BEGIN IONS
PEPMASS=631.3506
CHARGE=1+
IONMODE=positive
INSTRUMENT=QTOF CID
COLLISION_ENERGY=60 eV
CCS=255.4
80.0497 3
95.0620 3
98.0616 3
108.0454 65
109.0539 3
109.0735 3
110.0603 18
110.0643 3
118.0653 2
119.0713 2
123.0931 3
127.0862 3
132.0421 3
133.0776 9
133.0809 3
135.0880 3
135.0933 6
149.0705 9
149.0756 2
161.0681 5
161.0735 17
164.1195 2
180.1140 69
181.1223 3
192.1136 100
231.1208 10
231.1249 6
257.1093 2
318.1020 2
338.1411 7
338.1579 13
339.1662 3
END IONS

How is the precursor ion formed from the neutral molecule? [2M+H]+. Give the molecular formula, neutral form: C16H21N5O2. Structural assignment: Cc1cc[nH]c1C(=O)NCC1CC(=O)N(C)C1c1cnn(C)c1.
